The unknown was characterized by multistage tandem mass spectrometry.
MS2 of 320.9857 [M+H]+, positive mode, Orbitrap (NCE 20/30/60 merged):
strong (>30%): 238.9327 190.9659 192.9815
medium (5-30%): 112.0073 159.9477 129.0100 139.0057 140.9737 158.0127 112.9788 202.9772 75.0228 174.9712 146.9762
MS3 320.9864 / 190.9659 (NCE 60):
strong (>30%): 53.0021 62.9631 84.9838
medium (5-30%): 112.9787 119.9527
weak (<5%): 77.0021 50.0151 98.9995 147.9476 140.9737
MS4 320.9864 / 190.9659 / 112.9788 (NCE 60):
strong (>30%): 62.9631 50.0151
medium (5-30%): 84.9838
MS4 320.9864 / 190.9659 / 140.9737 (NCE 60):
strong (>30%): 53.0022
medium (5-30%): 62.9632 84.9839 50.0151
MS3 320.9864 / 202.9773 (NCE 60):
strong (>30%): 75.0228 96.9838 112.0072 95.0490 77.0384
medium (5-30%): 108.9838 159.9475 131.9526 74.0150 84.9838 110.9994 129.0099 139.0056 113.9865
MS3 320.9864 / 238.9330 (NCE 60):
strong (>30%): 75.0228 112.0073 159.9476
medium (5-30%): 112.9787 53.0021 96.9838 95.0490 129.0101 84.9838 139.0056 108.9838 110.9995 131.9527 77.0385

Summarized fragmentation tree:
C11H11Cl2N2O3S+, minus C4H6N2 gives C7H5Cl2O3S+
- Composition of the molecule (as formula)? C11H10Cl2N2O3S
- Connectivity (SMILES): n1c(C)ccn1S(=O)(=O)c1cc(Cl)c(OC)cc1Cl
